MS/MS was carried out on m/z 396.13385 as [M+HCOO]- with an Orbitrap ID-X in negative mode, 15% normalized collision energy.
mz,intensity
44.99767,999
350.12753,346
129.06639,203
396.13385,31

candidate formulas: C17H22ClN3O3 (+1.9 ppm), C15H21N5O3S (-2.5 ppm), C11H24ClF2N3O5 (-4.6 ppm); 32 CHNOPSFCl formulas within 5 ppm
formula: C17H22ClN3O3
fragments: 350.12753 C17H21ClN3O3-; 129.06639 C5H9N2O2-
groups: amide; urea; benzene ring; morpholine; aryl chloride
smiles: NC(=O)C1CN(C(=O)NCC2(c3ccc(Cl)cc3)CCC2)CCO1
